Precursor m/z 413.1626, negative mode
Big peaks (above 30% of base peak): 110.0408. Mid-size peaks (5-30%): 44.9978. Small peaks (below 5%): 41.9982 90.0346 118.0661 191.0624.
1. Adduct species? [M+HCOO]-
2. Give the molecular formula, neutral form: C20H21FN4O2
3. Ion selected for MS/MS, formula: C21H22FN4O4-
4. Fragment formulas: 110.0408 C6H5FN-
5. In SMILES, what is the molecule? O=C(Nc1ccc(F)cc1)NC1CCN(C(=O)N2CCc3ccccc32)C1
6. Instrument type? Orbitrap ID-X
7. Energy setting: NCE 60%
